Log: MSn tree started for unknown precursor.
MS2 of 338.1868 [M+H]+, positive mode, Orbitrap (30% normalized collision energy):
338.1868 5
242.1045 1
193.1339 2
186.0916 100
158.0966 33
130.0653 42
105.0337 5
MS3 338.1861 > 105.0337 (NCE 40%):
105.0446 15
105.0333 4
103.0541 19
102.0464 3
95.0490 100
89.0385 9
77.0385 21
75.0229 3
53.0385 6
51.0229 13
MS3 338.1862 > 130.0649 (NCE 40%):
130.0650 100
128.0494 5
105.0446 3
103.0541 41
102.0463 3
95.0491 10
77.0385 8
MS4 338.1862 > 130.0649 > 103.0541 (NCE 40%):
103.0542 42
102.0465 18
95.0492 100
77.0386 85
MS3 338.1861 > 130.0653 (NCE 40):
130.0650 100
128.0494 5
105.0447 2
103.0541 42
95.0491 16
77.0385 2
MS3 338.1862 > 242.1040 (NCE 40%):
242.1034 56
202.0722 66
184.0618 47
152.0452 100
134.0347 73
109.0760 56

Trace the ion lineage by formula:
C20H24N3O2+ -(C13H19N3O)-> C7H5O+
C20H24N3O2+ -(C11H16N2O2)-> C9H8N+ -(CHN)-> C8H7+
C20H24N3O2+ -(C6H10N)-> C14H14N2O2+
{"formula": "C20H23N3O2", "smiles": "CN(CCCc1cc(-c2ccccc2)no1)C(=O)C1(C#N)CCCC1"}
